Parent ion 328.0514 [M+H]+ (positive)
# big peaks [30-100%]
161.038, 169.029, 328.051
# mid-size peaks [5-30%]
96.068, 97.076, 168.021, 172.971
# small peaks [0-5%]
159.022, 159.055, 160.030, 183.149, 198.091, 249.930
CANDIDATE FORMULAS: C13H14ClN3O3S (-1.0 ppm), C7H13ClF3N3O6 (-1.1 ppm), C6H17Cl2FN5O3P (+3.4 ppm), C7H14F4N3O3PS (+3.6 ppm), C10H15ClFN3O4S (-4.5 ppm); 48 CHNOPSFCl formulas within 5 ppm
FORMULA: C13H14ClN3O3S
FRAGMENTS: 168.021 C8H7ClNO+; 161.038 C5H9N2O2S+; 96.068 C5H8N2+
SMILES: Cc1n[nH]c(C)c1S(=O)(=O)N1CCOc2ccc(Cl)cc21
INSTRUMENT: Orbitrap ID-X
COLLISION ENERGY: 20% (normalized)
